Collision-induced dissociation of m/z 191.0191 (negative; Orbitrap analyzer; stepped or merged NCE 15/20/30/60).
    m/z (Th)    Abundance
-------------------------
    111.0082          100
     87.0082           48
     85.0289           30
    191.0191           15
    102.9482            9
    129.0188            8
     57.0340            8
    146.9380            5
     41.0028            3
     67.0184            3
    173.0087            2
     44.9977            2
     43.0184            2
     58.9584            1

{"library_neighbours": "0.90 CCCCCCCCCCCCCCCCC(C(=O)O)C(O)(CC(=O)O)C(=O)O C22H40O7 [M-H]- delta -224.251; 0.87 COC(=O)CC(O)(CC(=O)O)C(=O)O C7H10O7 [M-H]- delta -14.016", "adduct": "[M-H]-", "candidate_formulas": "C7H7ClF2N2 (-1.1 ppm), C5H3F3N4O (+2.5 ppm), C6H8O7 (-3.3 ppm); 4 CHNOPSFCl formulas within 5 ppm", "formula": "C6H8O7", "precursor_ion": "C6H7O7-", "fragments": "129.0188 C5H5O4-; 111.0082 C5H3O3-; 87.0082 C3H3O3-; 85.0289 C4H5O2-; 57.0340 C3H5O-", "rdbe": "3", "np_class": "Fatty acids; Fatty Acids and Conjugates", "groups": "carboxylic acid; alcohol", "smiles": "OC(CC(=O)O)(CC(=O)O)C(=O)O", "name": "citric acid", "reported_from": "Caenorhabditis elegans, Aronia melanocarpa and others"}
